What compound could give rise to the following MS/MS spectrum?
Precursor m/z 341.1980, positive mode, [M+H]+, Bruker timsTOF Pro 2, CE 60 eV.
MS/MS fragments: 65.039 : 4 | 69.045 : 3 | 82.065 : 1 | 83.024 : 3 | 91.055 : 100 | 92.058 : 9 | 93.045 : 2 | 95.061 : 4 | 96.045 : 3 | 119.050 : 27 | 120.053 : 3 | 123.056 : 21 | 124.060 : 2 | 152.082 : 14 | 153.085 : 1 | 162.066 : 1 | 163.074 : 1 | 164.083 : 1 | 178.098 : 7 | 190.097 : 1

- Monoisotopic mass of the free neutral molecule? 340.1899
- Any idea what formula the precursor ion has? C19H25N4O2+
- Annotate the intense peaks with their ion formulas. 123.056 C6H7N2O+; 119.050 C8H7O+; 91.055 C7H7+
- What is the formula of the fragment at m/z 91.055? C7H7+
- Assign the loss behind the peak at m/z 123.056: C13H18N2O
- Best-fit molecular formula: C19H24N4O2
- RDBE: 10
- Does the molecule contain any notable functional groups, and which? amide; methoxy; aniline nitrogen; benzene ring; piperidine; pyrimidine
- Proposed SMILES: COc1cc(C)nc(N2CCC(NC(=O)c3ccccc3C)CC2)n1
